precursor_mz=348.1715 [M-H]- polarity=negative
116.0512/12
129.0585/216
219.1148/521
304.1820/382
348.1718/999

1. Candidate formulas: C21H23N3O2 (-0.7 ppm), C16H24ClN7 (+1.7 ppm), C13H24FN5O5 (+7.5 ppm); 37 CHNOPSFCl formulas within 10 ppm
2. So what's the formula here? C21H23N3O2
3. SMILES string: O=C(O)c1ccccc1CN1CCN(Cc2cc3ccccc3[nH]2)CC1
4. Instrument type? Bruker timsTOF Pro 2
5. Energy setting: stepped 20/40/60 eV
6. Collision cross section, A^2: 183.4
